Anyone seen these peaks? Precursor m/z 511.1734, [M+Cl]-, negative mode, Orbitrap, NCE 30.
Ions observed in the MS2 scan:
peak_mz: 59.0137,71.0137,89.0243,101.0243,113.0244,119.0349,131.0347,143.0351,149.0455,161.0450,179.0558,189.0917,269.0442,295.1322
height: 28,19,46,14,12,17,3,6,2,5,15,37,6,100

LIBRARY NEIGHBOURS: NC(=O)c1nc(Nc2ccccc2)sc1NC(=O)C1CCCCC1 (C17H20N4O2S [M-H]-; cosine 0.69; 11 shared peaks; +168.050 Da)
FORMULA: C25H32O9
PRECURSOR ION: C25H32ClO9-
FRAGMENTS: 189.0917 C12H13O2-; 89.0243 C3H5O3-; 59.0137 C2H3O2-
RDBE: 10
CLASS: Diarylheptanoids / Linear diarylheptanoids
NP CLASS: Shikimates and Phenylpropanoids / Diarylheptanoids / Linear diarylheptanoids
GROUPS: ketone, phenol, alcohol, glycoside, benzene ring
SMILES: C1(OC(CCc2ccc(O)cc2)CC(=O)CCc2ccc(O)cc2)OC(CO)C(O)C(O)C1O
NAME: 1,7-bis(4-hydroxyphenyl)-5-[(2R,3R,4S,5S,6R)-3,4,5-trihydroxy-6-(hydroxymethyl)oxan-2-yl]oxyheptan-3-one
REPORTED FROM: Betula platyphylla, Betula pendula, Alnus japonica and 11 more
